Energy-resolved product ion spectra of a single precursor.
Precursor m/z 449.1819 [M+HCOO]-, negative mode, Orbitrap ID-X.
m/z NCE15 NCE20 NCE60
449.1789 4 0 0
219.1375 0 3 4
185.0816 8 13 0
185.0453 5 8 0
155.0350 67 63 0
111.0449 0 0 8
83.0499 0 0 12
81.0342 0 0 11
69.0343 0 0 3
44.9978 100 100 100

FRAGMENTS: 155.0350 C7H7O4-, 83.0499 C5H7O-, 81.0342 C5H5O-, 44.9978 CHO2-
FORMULA: C22H28O7
SMILES: COC(=O)C=CC=CC(=O)OC1C=C2COC(=O)C2(O)C2(C)CCCC(C)(C)C12
